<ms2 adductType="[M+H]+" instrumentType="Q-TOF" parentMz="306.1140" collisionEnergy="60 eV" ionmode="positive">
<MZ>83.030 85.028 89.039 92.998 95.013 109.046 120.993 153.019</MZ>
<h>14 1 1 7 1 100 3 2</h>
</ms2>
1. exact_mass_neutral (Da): 305.1063
2. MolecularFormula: C16H16FNO4
3. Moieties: ester; amide; methoxy; benzene ring; furan; aryl fluoride
4. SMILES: COC(=O)c1coc(C(=O)NC(C)Cc2ccc(F)cc2)c1
